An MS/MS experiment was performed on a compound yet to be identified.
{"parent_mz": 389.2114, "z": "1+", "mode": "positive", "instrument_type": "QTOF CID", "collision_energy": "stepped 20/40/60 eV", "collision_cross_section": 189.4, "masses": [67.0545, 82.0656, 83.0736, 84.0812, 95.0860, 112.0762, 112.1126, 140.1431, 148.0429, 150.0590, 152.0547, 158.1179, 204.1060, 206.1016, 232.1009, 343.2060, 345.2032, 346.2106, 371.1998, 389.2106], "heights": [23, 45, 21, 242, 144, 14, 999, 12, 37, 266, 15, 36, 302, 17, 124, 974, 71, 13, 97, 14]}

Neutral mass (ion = [M+H]+): 389.2114 - 1.0073 = 388.2041 Da.
Candidate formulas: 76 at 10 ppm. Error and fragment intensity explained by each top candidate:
C16H26F2N6O3 +1.7 ppm, 97%
C18H32N2O5S +2.4 ppm, 97%
C19H25FN6O2 +4.7 ppm, 99%
C12H33N6O4PS +5.1 ppm, 98%
Same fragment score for C18H32N2O5S and C19H25FN6O2; reported formula C18H32N2O5S (error +2.4 ppm, RDBE 4).
Major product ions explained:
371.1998 C18H31N2O4S+, loss of water (H2O)
343.2060 C17H31N2O3S+, loss of formic acid (or H2O + CO) (CH2O2)
232.1009 C10H18NO3S+, loss of C8H15NO2
204.1060 C9H18NO2S+, loss of C9H15NO3
150.0590 C5H12NO2S+, loss of C13H21NO3
112.1126 C7H14N+, loss of C11H19NO5S
95.0860 C7H11+, loss of C11H22N2O5S
84.0812 C5H10N+, loss of C13H23NO5S; tetrahydropyridinium (piperidine type)
82.0656 C5H8N+, loss of C13H25NO5S
Putative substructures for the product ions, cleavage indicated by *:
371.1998 *C(=O)C1(NC(=O)C2CCN(S(=O)(=O)CCCC)CC2)CCC(C)CC1
343.2060 *C1(NC(=O)C2CCN(S(=O)(=O)CCCC)CC2)CCC(C)CC1
232.1009 *C(=O)C1CCN(S(=O)(=O)CCCC)CC1
204.1060 *C1CCN(S(=O)(=O)CCCC)CC1
The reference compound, C1CC(C)CCC1(NC(=O)C1CCN(S(=O)(=O)CCCC)CC1)C(=O)O, has the formula C18H32N2O5S.
